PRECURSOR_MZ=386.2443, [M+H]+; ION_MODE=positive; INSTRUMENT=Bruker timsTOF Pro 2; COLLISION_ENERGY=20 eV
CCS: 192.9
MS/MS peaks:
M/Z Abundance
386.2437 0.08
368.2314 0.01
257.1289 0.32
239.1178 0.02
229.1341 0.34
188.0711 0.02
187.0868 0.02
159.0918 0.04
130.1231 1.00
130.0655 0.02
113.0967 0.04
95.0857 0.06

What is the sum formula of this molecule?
C22H31N3O3
Canonical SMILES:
C1CC(CCO)C(NC(=O)C(Cc2c[nH]c3ccccc23)NC(=O)C(C)C)C1
